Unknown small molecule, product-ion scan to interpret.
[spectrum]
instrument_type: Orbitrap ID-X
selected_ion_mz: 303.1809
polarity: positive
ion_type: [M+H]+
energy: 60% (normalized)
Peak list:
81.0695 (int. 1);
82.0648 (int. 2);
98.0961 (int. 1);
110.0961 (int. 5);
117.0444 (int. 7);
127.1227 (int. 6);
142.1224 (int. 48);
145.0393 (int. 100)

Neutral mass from [M+H]+: 303.1809 - 1.0073 = 302.1736 Da.
Mass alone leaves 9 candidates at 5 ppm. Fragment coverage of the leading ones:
C11H23ClN8 +0.7 ppm, 9%
C11H22F4N4O +2.1 ppm, 33%
C16H22N4O2 -2.2 ppm, 100%
C9H19FN10O +2.9 ppm, 37%
Top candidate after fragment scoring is C16H22N4O2 at -2.2 ppm with RDBE 8.
Diagnostic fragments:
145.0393 C8H5N2O+, loss of C8H18N2O
142.1224 C8H16NO+, loss of C8H7N3O
127.1227 C7H15N2+, loss of C9H8N2O2
117.0444 C7H5N2+, loss of C9H18N2O2
110.0961 C7H12N+, loss of C9H11N3O2
Q: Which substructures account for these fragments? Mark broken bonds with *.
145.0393 *C(=O)c1c[nH]c2ncccc12
142.1224 *CC1(COC)CCNCC1
127.1227 *CC1(CN*)CCNCC1
117.0444 *c1c[nH]c2ncccc12
The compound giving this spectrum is N-{[4-(methoxymethyl)piperidin-4-yl]methyl}-1H-pyrrolo[2,3-b]pyridine-3-carboxamide, C16H22N4O2, SMILES COCC1(CNC(=O)c2c[nH]c3ncccc23)CCNCC1.
